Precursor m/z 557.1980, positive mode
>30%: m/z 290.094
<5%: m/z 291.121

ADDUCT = [2M+Na]+
FORMULA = C12H17N3O2S
RDBE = 6
INSTRUMENT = Bruker timsTOF Pro 2
COLLISION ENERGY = 20 eV
CCS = 228.2
